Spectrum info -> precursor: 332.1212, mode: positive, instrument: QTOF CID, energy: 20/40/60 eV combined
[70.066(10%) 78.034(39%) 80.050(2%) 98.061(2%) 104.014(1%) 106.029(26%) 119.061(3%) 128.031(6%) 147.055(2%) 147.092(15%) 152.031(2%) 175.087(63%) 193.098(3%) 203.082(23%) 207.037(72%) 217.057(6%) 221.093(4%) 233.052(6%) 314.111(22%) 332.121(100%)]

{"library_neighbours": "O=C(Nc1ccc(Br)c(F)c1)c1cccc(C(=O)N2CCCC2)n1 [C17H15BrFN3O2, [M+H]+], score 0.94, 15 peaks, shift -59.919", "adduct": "[M+H]+", "candidate_formulas": "C8H17F3N7O2P (+1.7 ppm), C17H15F2N3O2 (+2.1 ppm), C15H20F2NO3P (-2.9 ppm); 57 CHNOPSFCl formulas within 10 ppm", "formula": "C17H15F2N3O2", "precursor_ion": "C17H16F2N3O2+", "fragments": "314.111 C17H14F2N3O+, 217.057 C12H7F2N2+, 203.082 C11H11N2O2+, 175.087 C10H11N2O+, 147.092 C9H11N2+, 128.031 C6H4F2N+, 106.029 C6H4NO+, 70.066 C4H8N+", "neutral_losses": "H2O (water) to 314.111", "diagnostic_ions": "70.066 = pyrrolinium (proline/pyrrolidine immonium)", "rdbe": "11", "smiles": "O=C(Nc1ccc(F)c(F)c1)c1cccc(C(=O)N2CCCC2)n1"}
